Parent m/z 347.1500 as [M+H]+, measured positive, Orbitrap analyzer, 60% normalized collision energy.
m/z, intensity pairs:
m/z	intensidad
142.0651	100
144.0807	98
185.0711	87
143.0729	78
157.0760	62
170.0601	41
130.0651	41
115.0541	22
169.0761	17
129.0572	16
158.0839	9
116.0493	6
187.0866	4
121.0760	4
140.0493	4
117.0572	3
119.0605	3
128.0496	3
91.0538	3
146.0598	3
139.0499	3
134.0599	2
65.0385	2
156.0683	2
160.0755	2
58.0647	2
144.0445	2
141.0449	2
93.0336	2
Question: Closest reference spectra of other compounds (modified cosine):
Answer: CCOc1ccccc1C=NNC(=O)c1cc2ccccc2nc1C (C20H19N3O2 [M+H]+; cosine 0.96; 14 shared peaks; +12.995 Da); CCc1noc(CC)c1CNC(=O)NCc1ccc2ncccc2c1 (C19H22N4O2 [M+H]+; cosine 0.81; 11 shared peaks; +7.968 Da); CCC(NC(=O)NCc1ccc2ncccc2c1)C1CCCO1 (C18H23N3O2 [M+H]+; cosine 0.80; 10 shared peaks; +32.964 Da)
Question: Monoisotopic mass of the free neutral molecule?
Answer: 346.1430
Question: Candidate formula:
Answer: C20H18N4O2
Question: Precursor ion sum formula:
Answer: C20H19N4O2+
Question: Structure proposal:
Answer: CC(=O)Nc1ccc(C=NNC(=O)c2cc3ccccc3nc2C)cc1
